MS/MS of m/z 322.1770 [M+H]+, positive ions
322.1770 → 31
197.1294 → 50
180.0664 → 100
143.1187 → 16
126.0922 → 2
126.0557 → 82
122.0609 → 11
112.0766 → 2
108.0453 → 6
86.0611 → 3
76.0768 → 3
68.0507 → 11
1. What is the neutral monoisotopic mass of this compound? 321.1689
2. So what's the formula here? C16H23N3O4
3. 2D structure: Cc1cc(O)cc(=O)n1CCC(=O)N1CC2OCCN(C)C2C1
4. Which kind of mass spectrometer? Bruker timsTOF Pro 2
5. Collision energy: 20/40/60 eV combined
6. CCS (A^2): 167.2
